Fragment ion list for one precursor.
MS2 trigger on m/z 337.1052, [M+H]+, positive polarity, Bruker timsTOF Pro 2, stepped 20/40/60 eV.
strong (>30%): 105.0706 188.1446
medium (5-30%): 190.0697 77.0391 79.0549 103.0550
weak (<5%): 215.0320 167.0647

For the [M+H]+ case the neutral comes to 337.1052 - 1.0073 = 336.0979 Da.
93 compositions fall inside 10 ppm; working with C16H20N2O2S2 (+3.9 ppm; RDBE 8).
With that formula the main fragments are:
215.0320 C8H11N2OS2+, loss of C8H10O
190.0697 C11H12NS+, loss of C5H9NO2S
105.0706 C8H9+, loss of C8H12N2O2S2
103.0550 C8H7+, loss of C8H14N2O2S2
79.0549 C6H7+, loss of C10H14N2O2S2
77.0391 C6H5+, loss of C10H16N2O2S2; phenyl
These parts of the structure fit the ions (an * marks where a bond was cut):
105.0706 *Cc1ccccc1C
103.0550 *Cc1ccccc1C
79.0549 *c1ccccc1*
77.0391 *c1ccccc1*
Compound: C1CCN(S(=O)(=O)Cc2ccccc2C)C(c2nccs2)C1; Formula: C16H20N2O2S2
